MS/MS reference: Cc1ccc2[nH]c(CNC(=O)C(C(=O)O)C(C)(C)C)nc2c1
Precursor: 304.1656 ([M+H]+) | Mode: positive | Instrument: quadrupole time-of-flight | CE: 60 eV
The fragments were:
(145.0762 100%) [C9H9N2+], (118.0654 30%), (91.0545 14%), (116.0496 5%) [C8H6N+], (144.0683 4%) [C9H8N2+], (117.0565 3%)
CCS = 176.5
